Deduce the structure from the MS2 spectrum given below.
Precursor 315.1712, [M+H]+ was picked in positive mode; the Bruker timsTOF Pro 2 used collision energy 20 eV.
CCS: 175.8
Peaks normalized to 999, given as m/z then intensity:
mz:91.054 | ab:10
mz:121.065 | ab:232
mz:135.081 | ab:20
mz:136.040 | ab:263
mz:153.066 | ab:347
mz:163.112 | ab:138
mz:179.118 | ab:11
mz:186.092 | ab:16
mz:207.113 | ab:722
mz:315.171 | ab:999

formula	C18H22N2O3
smiles	COc1ccccc1C(C)(C)CNC(=O)c1ccn(C)c(=O)c1
